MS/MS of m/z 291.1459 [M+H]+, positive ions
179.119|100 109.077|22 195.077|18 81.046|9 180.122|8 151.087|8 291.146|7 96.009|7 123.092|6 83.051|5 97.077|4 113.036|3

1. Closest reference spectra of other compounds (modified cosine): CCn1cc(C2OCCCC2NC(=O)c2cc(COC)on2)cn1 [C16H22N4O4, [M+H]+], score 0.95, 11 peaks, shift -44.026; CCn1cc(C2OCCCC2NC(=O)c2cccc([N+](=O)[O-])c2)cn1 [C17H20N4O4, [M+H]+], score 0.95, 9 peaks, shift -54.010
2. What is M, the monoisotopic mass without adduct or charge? 290.1379
3. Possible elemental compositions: C14H18N4O3 (+2.5 ppm), C10H22F3N2O2P (+5.3 ppm), C9H19ClN8O (+5.5 ppm); 19 CHNOPSFCl formulas within 10 ppm
4. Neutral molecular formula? C14H18N4O3
5. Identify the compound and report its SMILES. CCn1cc(C2OCCCC2NC(=O)c2ccon2)cn1
6. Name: N-[(2R,3S)-2-(1-ethyl-1H-pyrazol-4-yl)oxan-3-yl]-1,2-oxazole-3-carboxamide
7. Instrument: Bruker timsTOF Pro 2
8. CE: 20/40/60 eV combined
9. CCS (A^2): 167.4
